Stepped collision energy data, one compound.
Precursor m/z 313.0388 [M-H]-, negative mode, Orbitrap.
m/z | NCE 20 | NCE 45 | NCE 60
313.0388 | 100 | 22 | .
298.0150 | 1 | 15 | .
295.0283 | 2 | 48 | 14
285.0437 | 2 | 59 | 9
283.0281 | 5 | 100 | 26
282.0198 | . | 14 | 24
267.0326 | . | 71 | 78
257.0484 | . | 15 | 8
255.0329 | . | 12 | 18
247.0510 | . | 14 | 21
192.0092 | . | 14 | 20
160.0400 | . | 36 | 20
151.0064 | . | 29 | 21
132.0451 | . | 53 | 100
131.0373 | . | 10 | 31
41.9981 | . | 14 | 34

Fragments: 298.0150 C15H7ClN2O3-, 295.0283 C16H8ClN2O2-, 285.0437 C15H10ClN2O2-, 283.0281 C15H8ClN2O2-, 282.0198 C15H7ClN2O2-, 267.0326 C15H8ClN2O-, 257.0484 C14H10ClN2O-, 255.0329 C14H8ClN2O-
Formula: C16H11ClN2O3
Smiles: c1ccc(Cc2nc3cc(Cl)ccc3c(=O)[nH]2)c2c1OCO2
